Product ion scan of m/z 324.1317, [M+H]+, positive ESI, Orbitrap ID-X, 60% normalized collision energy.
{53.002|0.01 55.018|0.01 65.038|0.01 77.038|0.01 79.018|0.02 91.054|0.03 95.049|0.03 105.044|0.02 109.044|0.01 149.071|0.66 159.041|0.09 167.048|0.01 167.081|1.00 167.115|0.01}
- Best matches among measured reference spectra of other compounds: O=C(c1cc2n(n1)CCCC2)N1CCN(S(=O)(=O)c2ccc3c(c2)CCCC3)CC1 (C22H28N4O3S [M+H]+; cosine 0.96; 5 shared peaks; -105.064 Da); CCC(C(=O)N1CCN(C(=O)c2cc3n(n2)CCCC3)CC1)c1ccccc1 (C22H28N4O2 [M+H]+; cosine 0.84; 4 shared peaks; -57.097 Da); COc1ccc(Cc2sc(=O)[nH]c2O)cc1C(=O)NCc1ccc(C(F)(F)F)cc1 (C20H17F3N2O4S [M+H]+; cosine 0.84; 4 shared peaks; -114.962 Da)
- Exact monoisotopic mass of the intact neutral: 323.1245
- Composition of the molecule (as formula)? C16H16F3N3O
- Characteristic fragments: 91.054 = benzyl/tropylium
- Top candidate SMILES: O=C(NCc1cccc(C(F)(F)F)c1)c1cc2n(n1)CCCC2
- State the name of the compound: N-{[3-(TRIFLUOROMETHYL)PHENYL]METHYL}-4H,5H,6H,7H-PYRAZOLO[1,5-A]PYRIDINE-2-CARBOXAMIDE
